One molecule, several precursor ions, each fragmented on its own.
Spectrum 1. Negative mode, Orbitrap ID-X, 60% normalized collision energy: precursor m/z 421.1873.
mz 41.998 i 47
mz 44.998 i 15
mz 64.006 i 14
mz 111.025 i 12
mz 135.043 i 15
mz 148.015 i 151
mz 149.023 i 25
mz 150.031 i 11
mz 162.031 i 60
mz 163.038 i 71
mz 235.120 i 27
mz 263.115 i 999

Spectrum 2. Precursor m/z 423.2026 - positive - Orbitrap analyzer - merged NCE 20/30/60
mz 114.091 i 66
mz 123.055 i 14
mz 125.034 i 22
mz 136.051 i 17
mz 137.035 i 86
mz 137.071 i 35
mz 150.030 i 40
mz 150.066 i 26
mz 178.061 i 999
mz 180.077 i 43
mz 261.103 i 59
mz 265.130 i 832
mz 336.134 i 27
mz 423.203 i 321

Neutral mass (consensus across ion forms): 422.1946 from 421.1873 as [M-H]-, 422.1953 from 423.2026 as [M+H]+
1. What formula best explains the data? C23H26N4O4
2. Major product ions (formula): from the [M+H]+ precursor, 265.130 C12H17N4O3+; 261.103 C17H13N2O+; 178.061 C8H8N3O2+; 137.035 C6H5N2O2+; 114.091 C6H12NO+
3. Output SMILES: COc1ccc2ccccc2c1C1NC(=O)NC2=C1C(=O)N(CCN1CCOCC1)C2
